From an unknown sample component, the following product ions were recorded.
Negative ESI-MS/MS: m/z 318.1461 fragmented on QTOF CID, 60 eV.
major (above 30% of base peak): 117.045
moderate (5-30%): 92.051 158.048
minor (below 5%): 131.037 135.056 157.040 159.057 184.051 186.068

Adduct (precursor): [M-H]-. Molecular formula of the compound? C16H21N3O4. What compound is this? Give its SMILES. NC(=O)c1ccccc1NC(=O)CN1CCOC2COCCC21.
